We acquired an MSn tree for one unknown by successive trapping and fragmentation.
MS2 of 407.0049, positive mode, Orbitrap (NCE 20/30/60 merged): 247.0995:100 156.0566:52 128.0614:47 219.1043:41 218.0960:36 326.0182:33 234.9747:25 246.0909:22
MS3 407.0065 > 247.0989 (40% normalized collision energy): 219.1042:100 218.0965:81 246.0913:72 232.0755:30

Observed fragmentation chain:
C17H16BrN2O3S+ -(BrH3NO2S)-> C17H13NO+
Question: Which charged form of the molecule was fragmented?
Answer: [M+H]+
Question: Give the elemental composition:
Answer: C17H15BrN2O3S
Question: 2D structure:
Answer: NS(=O)(=O)c1cccc(NC(=O)C2C3Cc4c(Br)cccc4C32)c1
